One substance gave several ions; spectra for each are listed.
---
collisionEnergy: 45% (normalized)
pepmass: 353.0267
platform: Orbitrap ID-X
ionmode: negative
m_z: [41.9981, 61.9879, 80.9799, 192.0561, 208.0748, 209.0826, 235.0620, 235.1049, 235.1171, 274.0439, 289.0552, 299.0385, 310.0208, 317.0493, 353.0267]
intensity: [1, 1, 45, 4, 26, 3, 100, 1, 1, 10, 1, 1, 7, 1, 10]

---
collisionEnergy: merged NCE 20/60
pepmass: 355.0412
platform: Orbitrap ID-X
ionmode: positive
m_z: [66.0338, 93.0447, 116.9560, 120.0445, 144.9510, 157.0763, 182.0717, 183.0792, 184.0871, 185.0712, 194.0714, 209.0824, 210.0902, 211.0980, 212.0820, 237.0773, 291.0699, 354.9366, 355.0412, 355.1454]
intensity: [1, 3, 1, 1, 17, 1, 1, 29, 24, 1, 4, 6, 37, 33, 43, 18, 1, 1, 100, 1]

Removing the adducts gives 354.0340 from 353.0267 as [M-H]-, 354.0339 from 355.0412 as [M+H]+.
Q: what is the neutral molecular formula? C17H11ClN4OS. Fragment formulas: from the [M+H]+ precursor, 237.0773 C13H9N4O+; 211.0980 C12H11N4+; 209.0824 C12H9N4+; 194.0714 C12H8N3+; 144.9510 C5H2ClOS+. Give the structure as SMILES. O=C(Nc1ccc(-c2nc3ccncc3[nH]2)cc1)c1csc(Cl)c1.
